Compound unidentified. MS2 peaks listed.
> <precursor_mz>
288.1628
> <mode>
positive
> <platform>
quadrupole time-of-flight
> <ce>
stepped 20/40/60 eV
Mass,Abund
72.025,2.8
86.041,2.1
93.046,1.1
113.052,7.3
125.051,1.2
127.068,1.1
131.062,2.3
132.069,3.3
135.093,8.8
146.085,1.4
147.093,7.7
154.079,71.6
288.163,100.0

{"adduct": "[M+H]+", "fragments": "154.079 C7H9FN3+, 147.093 C9H11N2+, 135.093 C8H11N2+, 113.052 C5H6FN2+", "formula": "C15H18FN5", "rdbe": "9", "smiles": "c1(C)cc(C)nc(C2CN(c3nc(C)nc(C)c3F)C2)n1", "name": "4-[3-(4,6-dimethylpyrimidin-2-yl)azetidin-1-yl]-5-fluoro-2,6-dimethylpyrimidine"}
